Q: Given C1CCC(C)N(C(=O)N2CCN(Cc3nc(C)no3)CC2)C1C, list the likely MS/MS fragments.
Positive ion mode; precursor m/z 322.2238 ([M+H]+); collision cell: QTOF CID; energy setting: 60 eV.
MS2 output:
* [69.070,0.338]
* [69.993,0.659]
* [70.029,0.939]
* [95.088,0.049]
* [96.044,0.081]
* [97.042,0.193]
* [97.076,0.661]
* [97.101,0.292]
* [98.061,0.064]
* [112.113,0.871]
* [113.034,0.065]
* [125.072,0.988]
* [139.051,1.000]
* [140.108,0.132]
* [168.080,0.231]
CCS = 179.3
